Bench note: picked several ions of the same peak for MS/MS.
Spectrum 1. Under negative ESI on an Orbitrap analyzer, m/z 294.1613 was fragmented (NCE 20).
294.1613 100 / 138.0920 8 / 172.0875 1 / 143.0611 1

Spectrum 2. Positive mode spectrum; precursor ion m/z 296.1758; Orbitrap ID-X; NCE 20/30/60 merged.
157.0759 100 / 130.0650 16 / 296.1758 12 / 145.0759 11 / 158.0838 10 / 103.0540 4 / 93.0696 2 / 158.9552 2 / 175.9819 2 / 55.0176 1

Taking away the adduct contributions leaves 295.1686 from 294.1613 as [M-H]-, 295.1685 from 296.1758 as [M+H]+.
{"formula": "C18H21N3O", "fragments": "from the [M+H]+ precursor, 158.0838 C10H10N2+; 157.0759 C10H9N2+; 145.0759 C9H9N2+; 130.0650 C9H8N+; 103.0540 C8H7+", "smiles": "O=C(NCc1ccc(-c2cnc[nH]2)cc1)C1CC12CCCC2"}
